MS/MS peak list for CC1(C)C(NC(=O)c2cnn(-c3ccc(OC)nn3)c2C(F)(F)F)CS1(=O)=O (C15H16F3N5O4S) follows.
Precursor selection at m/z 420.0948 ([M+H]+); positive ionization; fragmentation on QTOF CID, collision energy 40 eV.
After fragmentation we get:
{m_z: 271.044, I: 1.000 / m_z: 248.059, I: 0.257 / m_z: 228.052, I: 0.107 / m_z: 251.038, I: 0.082 / m_z: 268.065, I: 0.068 / m_z: 320.096, I: 0.064 / m_z: 340.102, I: 0.046 / m_z: 223.043, I: 0.046 / m_z: 356.133, I: 0.041 / m_z: 244.058, I: 0.041 / m_z: 233.048, I: 0.039 / m_z: 286.131, I: 0.035 / m_z: 243.049, I: 0.033 / m_z: 176.046, I: 0.032 / m_z: 292.065, I: 0.025}
